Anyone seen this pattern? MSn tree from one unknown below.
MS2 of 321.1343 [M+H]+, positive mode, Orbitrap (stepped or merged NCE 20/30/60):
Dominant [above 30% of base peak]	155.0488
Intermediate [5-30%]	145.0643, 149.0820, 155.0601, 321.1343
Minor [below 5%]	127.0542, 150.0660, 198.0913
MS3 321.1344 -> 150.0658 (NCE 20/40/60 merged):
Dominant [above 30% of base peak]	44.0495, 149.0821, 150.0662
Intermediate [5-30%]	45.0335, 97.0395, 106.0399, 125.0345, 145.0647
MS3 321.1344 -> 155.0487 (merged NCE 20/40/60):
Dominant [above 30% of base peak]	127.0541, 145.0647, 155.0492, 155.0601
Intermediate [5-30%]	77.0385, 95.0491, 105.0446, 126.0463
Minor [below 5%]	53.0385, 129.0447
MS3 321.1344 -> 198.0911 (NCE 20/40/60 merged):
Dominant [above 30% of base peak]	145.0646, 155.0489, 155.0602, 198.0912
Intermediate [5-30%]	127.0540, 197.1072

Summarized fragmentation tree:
C18H17N4O2+ -(C11H9NO)-> C7H8N3O+
C18H17N4O2+ -(C7H10N4O)-> C11H7O+
C18H17N4O2+ -(C5H5N3O)-> C13H12NO+
{"formula": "C18H16N4O2", "smiles": "c1(C(=O)NCCNC(=O)c2ccc3ccccc3c2)cnccn1"}
